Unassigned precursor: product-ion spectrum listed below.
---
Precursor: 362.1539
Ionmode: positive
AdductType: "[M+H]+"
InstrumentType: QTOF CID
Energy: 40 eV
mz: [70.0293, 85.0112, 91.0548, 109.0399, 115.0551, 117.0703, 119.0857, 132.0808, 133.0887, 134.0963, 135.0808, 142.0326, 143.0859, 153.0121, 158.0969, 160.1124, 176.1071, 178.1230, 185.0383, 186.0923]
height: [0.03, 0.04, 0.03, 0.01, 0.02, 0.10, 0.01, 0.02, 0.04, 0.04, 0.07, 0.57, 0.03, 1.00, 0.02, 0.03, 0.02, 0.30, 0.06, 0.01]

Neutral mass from [M+H]+: 362.1539 - 1.0073 = 361.1466 Da.
Elemental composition C18H23N3O3S (+1.7 ppm, RDBE 9), picked from 77 formulas within 10 ppm.
Interpreting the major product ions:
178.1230 C11H16NO+, loss of C7H8N2O2S
153.0121 C6H5N2OS+, loss of C12H19NO2
142.0326 C6H8NOS+, loss of C12H16N2O2
135.0808 C9H11O+, loss of C9H13N3O2S
117.0703 C9H9+, loss of C9H15N3O3S
Taken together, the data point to COCc1nc(CNC(=O)N2CCOC(C)(c3ccccc3)C2)cs1 (C18H23N3O3S).
